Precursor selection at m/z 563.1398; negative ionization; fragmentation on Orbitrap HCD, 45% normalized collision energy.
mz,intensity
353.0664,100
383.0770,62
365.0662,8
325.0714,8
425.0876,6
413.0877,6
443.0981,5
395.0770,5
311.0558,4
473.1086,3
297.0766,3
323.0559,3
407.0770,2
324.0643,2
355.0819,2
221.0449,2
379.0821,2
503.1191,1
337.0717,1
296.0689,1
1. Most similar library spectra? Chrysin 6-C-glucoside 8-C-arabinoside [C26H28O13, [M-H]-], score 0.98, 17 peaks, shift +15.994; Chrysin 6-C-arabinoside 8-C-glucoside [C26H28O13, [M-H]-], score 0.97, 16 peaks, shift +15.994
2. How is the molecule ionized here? [M-H]-
3. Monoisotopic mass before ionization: 564.1479
4. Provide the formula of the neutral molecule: C26H28O14
5. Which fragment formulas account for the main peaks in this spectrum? 383.0770 C20H15O8-, 365.0662 C20H13O7-, 353.0664 C19H13O7-
6. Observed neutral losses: C6H12O6 (a hexose) to 383.0770
7. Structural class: Phenylpropanoids and polyketides > Flavonoids > Flavonoid glycosides
8. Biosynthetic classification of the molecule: Shikimates and Phenylpropanoids > Flavonoids > Flavones
9. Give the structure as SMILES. O=c1cc(-c2ccc(O)cc2)oc2c(C3OC(CO)C(O)C(O)C3O)c(O)c(C3OCC(O)C(O)C3O)c(O)c12
10. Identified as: Vicenin-1
